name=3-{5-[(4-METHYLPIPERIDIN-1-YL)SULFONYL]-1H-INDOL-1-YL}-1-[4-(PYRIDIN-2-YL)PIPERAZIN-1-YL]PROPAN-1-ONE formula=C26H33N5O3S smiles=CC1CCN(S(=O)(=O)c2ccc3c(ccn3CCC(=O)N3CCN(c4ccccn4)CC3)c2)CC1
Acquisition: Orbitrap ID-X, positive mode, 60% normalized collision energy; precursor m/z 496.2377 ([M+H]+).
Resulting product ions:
158.071 100 C9H8N3+
180.081 37
333.170 30 C20H21N4O+
161.095 27 C9H11N3+
119.060 20 C7H7N2+
98.096 19 C6H12N+
160.087 18 C9H10N3+
209.107 13 C14H13N2+
162.102 13 C9H12N3+
121.076 13 C7H9N2+
184.075 11 C12H10NO+
130.065 10 C9H8N+
